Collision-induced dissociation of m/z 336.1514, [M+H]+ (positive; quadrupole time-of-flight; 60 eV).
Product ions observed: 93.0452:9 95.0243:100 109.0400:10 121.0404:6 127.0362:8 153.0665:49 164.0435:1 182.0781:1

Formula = C17H19F2N3O2
Smiles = O=C(c1ccn(CCOC)n1)N1CCC(c2c(F)cccc2F)C1
Name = 3-[3-(2,6-difluorophenyl)pyrrolidine-1-carbonyl]-1-(2-methoxyethyl)-1H-pyrazole
